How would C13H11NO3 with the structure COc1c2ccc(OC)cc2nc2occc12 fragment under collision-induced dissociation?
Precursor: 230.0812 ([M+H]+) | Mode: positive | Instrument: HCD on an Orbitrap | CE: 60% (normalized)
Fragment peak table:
215.0578(100%)[C12H9NO3+] 159.0678(73%) 186.0550(29%)[C11H8NO2+] 187.0628(27%)[C11H9NO2+] 158.0600(26%)[C10H8NO+] 172.0394(16%)[C10H6NO2+] 144.0444(13%) 129.0573(10%)
